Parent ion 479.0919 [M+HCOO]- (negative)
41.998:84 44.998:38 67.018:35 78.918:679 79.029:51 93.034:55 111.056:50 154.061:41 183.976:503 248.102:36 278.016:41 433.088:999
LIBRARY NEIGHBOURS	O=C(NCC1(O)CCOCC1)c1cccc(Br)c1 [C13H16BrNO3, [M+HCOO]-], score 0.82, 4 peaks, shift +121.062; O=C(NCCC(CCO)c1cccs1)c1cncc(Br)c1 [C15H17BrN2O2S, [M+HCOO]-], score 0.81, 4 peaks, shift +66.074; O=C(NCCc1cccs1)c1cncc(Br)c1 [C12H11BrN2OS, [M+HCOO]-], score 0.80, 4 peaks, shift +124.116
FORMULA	C19H23BrN4O3
FRAGMENTS	183.976 C7H7BrN-; 78.918 Br-; 41.998 CNO-
SMILES	COc1nn(C)cc1C(=O)N1CCC(C(=O)Nc2ccc(Br)c(C)c2)CC1
NAME	N-(4-bromo-3-methylphenyl)-1-(3-methoxy-1-methyl-1H-pyrazole-4-carbonyl)piperidine-4-carboxamide
INSTRUMENT	Orbitrap ID-X
COLLISION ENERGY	stepped or merged NCE 15/20/60
